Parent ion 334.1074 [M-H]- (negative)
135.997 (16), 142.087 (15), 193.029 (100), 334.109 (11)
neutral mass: 335.1149
formula: C15H18ClN5O2
smiles: c1cc(Cl)ccc1-c1nnn(CC(=O)NC2COC(C)(C)C2)n1
name: 2-[5-(4-chlorophenyl)-2H-1,2,3,4-tetrazol-2-yl]-N-(5,5-dimethyloxolan-3-yl)acetamide
instrument: Bruker timsTOF Pro 2
collision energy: 20 eV
ccs: 199.5
